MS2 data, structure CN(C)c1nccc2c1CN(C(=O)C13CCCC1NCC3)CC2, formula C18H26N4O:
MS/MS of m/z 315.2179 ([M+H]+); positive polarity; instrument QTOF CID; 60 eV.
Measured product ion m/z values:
110.0976:100[C7H12N+] 149.1082:61[C9H13N2+] 82.0667:39[C5H8N+] 147.0924:18[C9H11N2+] 118.0658:16[C8H8N+] 91.0555:11[C7H7+] 81.0712:11[C6H9+] 106.0661:10[C7H8N+] 161.1084:8[C10H13N2+] 163.1240:8[C10H15N2+] 120.0818:7[C8H10N+] 117.0583:7[C8H7N+]
Collision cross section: 177.9
